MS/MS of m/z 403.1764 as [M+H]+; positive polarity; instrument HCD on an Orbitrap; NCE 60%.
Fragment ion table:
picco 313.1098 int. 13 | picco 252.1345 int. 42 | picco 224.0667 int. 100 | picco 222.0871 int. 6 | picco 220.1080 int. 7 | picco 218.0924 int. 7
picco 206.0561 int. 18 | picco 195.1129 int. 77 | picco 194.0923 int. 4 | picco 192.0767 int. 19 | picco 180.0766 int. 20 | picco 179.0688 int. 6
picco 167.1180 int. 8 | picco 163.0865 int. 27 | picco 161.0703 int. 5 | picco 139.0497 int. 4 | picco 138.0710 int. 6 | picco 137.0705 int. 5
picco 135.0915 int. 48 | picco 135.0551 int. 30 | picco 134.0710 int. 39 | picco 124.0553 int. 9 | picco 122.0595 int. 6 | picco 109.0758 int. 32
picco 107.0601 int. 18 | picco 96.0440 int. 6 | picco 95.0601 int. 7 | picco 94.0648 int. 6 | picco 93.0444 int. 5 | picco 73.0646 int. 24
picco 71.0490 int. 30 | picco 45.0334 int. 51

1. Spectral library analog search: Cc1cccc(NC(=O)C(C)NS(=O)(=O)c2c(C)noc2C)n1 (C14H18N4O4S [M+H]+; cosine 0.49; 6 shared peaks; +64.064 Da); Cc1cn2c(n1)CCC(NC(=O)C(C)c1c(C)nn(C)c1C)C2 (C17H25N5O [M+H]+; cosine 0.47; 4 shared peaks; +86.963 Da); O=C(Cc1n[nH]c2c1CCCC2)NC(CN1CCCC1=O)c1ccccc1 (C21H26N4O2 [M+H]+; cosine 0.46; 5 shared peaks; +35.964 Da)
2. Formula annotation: C20H23FN4O4
3. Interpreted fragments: 252.1345 C12H18N3O3+, 134.0710 C7H8N3+, 73.0646 C4H9O+, 71.0490 C4H7O+, 45.0334 C2H5O+
4. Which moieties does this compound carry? amide, methoxy, benzene ring, pyrimidine, aryl fluoride
5. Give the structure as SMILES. COCCCn1c(C(=O)Nc2ccc(C)c(F)c2)cc2c(=O)n(C)c(=O)n(C)c21
